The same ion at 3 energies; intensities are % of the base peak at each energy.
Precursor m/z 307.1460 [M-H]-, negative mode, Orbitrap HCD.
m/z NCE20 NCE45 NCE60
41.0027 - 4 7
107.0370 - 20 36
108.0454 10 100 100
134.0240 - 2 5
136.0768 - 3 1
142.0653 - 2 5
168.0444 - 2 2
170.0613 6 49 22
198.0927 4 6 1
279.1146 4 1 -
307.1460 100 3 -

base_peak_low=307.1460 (C19H19N2O2-); base_peak_high=108.0454 (C6H6NO-)
1. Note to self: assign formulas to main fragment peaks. 170.0613 C11H8NO-; 108.0454 C6H6NO-; 107.0370 C6H5NO-
2. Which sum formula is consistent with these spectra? C19H20N2O2
3. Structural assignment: CCOc1ccccc1NC(=O)CCc1cccc2[nH]ccc12
4. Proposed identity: N-(2-ETHOXYPHENYL)-3-(1H-INDOL-4-YL)PROPANAMIDE
